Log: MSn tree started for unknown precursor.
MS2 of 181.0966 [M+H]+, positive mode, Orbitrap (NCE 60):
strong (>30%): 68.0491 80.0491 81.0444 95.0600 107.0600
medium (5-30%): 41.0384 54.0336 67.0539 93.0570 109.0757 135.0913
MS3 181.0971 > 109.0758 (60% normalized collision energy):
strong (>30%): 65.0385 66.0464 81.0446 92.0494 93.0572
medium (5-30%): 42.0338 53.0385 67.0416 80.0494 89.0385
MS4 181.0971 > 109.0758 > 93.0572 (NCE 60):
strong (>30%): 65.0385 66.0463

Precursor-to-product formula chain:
C9H13N2O2+ -(C3H4O2)-> C6H9N2+ -(H2N)-> C6H7N+
Which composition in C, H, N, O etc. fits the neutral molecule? C9H12N2O2
Putative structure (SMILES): CC(C(=O)O)n1ccc(C2CC2)n1
Name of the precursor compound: 2-(3-cyclopropyl-1H-pyrazol-1-yl)propanoic acid
